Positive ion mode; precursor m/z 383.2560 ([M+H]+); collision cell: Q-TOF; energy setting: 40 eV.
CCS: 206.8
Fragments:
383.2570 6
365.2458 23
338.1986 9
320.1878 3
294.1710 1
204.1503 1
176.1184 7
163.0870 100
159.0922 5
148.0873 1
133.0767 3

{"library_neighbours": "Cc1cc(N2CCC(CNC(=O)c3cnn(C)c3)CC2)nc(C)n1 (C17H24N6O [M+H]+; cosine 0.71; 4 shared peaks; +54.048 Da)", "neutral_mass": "382.2481", "formula": "C21H30N6O", "name": "N-{5-[4-(dimethylamino)piperidin-1-yl]pyridin-2-yl}-7-methyl-4H,5H,6H,7H-pyrazolo[1,5-a]pyridine-2-carboxamide", "smiles": "CC1CCCc2cc(C(=O)Nc3ccc(N4CCC(N(C)C)CC4)cn3)nn21"}
